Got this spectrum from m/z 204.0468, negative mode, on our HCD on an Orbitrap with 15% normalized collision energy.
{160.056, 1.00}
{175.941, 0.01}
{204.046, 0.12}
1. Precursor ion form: [M-H]-
2. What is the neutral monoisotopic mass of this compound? 205.0539
3. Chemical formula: C11H8FNO2
4. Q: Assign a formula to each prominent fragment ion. 160.056 C10H7FN-
5. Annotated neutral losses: CO2 (carbon dioxide) to 160.056
6. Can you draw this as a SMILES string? O=C(O)c1c[nH]cc1-c1ccc(F)cc1
7. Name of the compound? 4-(4-fluorophenyl)-1H-pyrrole-3-carboxylic acid
